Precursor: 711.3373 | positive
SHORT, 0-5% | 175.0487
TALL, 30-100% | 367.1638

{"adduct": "[2M+Na]+", "formula": "C19H24N2O4", "fragments": "367.1638 C19H24N2NaO4+", "smiles": "c1(C(C)NC(=O)c2coc(C3CC3)n2)ccc(OCC)c(OCC)c1", "instrument": "Bruker timsTOF Pro 2", "collision_energy": "40 eV", "ccs": "271.5"}
